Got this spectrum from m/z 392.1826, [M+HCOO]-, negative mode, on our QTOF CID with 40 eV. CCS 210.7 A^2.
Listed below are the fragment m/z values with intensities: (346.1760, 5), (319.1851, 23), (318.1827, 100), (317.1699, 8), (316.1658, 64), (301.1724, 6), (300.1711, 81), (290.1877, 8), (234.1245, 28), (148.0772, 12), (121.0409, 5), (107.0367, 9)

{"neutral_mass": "347.1845", "precursor_ion": "C19H26N3O6-", "fragments": "318.1827 C17H24N3O3-; 316.1658 C17H22N3O3-; 300.1711 C17H22N3O2-", "formula": "C18H25N3O4", "rdbe": "8", "groups": "amide, lactam, alcohol, pyridine", "smiles": "O=C(CN1CCCCC(O)C1=O)NCc1ccc(OCC2CC2)nc1"}
